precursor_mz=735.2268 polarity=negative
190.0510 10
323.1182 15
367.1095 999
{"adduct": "[2M-H]-", "neutral_mass": "368.1172", "formula": "C20H17FN2O4", "precursor_ion": "C40H33F2N4O8-", "fragments": "367.1095 C20H16FN2O4-", "groups": "carboxylic acid; amide; benzene ring; aryl fluoride", "smiles": "O=C(O)CCc1ccc(NC(=O)Cc2coc(-c3ccc(F)cc3)n2)cc1", "name": "3-(4-{2-[2-(4-fluorophenyl)-1,3-oxazol-4-yl]acetamido}phenyl)propanoic acid", "instrument": "Bruker timsTOF Pro 2", "collision_energy": "40 eV", "ccs": "252.8"}
